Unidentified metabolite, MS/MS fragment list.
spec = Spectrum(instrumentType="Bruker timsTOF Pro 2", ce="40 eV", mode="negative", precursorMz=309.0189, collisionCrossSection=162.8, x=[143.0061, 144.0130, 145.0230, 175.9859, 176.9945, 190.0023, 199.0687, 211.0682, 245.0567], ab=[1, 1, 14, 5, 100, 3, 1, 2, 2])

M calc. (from [M-H]-): 309.0189 + 1.0073 = 310.0262 Da
Elemental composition C10H12F2N2O3S2 (+1.4 ppm, RDBE 5), picked from 96 formulas within 10 ppm.
The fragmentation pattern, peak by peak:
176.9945 C5H3F2N2OS-, loss of C5H8O2S
145.0230 C5H6FN2S-, loss of C5H5FO3S
Which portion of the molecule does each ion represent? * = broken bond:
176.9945 *Sc1nc(O)cc(C(F)F)n1
The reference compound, O=S1(=O)CC(CCSc2nc(O)cc(C(F)F)n2)C1, has the formula C10H12F2N2O3S2.
